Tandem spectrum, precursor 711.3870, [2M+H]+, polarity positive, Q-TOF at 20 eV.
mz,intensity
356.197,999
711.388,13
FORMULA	C20H25N3O3
RDBE	10
